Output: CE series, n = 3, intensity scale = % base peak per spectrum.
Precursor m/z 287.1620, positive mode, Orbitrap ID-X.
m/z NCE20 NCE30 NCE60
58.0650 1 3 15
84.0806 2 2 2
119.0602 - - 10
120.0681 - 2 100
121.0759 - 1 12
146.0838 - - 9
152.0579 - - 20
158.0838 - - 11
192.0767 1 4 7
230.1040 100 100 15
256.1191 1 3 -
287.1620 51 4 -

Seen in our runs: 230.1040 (C11H12N5O+) tops the low-energy scan, 120.0681 (C7H8N2+) tops the high-energy scan.
Ion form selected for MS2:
[M+H]+
Write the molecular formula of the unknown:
C14H18N6O
Please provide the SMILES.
CN1CCN(c2cc(C(=O)Nc3cn[nH]c3)ccn2)CC1
